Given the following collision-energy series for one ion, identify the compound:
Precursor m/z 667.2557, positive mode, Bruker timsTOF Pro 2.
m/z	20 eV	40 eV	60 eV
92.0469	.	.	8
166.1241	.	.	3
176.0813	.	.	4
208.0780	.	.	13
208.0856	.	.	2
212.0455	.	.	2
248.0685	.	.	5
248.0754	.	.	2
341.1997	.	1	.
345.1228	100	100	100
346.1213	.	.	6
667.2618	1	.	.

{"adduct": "[2M+Na]+", "formula": "C16H19FN2O4", "smiles": "c1cc(C(=O)N2CCCC2C(=O)O)cc(F)c1N1CCOCC1"}
